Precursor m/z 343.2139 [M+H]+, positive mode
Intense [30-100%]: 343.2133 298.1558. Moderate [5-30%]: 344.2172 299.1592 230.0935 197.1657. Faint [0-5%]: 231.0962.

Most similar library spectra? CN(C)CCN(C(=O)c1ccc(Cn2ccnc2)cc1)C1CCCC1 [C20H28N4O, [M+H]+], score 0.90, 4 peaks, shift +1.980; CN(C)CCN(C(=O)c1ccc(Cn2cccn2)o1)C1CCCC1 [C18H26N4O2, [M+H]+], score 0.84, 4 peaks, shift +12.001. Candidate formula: C19H26N4O2. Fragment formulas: 298.1558 C17H20N3O2+, 230.0935 C12H12N3O2+, 197.1657 C11H21N2O+. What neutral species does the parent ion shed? C2H7N (dimethylamine or ethylamine) to 298.1558. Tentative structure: n1(CC(=O)N(CCN(C)C)C2CCCC2)ncc(=O)c2ccccc21. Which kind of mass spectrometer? Bruker timsTOF Pro 2. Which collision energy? 20 eV. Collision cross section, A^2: 183.1.
